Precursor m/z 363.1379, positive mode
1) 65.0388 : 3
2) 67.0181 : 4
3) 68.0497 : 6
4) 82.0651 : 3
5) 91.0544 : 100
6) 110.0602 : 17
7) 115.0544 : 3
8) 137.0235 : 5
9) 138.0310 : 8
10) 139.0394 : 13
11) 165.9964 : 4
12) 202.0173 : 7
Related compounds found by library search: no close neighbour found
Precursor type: [M+H]+
Neutral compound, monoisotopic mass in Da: 362.1300
Molecular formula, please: C18H22N2O4S
Main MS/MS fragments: 202.0173 C7H8NO4S+, 165.9964 C7H4NO2S+, 110.0602 C6H8NO+, 91.0544 C7H7+, 65.0388 C5H5+
Can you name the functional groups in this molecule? amide, sulfonamide, benzene ring, furan
Tentative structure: Cc1oc(C)c(S(N)(=O)=O)c1C(=O)NCC1(c2ccccc2)CCC1
Instrument: Bruker timsTOF Pro 2
Collision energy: 60 eV
CCS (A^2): 181.5
